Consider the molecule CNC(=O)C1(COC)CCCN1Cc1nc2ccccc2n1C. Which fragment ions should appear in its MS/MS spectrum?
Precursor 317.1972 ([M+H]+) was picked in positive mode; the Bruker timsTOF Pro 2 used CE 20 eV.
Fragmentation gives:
317.1977 100
286.1562 13
285.1705 5
258.1605 100
226.1340 2
185.1289 48
153.1025 7
145.0764 39
133.0771 2
114.0917 16
Collision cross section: 175.1
